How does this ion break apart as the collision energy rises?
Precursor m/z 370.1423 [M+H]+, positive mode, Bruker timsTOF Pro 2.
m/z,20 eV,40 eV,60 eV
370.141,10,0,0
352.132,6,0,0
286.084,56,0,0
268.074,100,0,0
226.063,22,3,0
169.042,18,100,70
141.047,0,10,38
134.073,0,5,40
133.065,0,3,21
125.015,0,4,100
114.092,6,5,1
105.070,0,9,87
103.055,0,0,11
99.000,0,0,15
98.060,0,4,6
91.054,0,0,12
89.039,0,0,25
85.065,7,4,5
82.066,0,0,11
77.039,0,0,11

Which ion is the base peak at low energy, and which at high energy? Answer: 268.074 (C13H15ClNO3+) and 125.015 (C7H6Cl+), respectively.
FORMULA	C18H24ClNO5
SMILES	Cc1ccc(Cl)c(OC(C)C(=O)N(CCC(=O)O)C2CCOCC2)c1
NAME	3-[2-(2-chloro-5-methylphenoxy)-N-(oxan-4-yl)propanamido]propanoic acid
